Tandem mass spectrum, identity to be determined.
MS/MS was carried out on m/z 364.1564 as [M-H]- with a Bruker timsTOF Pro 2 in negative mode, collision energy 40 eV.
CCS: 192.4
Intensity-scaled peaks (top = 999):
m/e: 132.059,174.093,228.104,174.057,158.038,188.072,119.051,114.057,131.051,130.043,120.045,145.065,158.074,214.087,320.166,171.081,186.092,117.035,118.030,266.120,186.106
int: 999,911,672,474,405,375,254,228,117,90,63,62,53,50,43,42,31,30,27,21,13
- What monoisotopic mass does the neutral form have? 365.1627
- Precursor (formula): C22H22NO4-
- Main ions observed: 228.104 C14H14NO2-, 174.093 C11H12NO-, 132.059 C9H8O-
- What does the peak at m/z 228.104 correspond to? C14H14NO2-
- Elemental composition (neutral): C22H23NO4
- Best-matching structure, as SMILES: O=C(O)C1CCN(C(=O)C2CC2c2ccc(OCc3ccccc3)cc2)C1
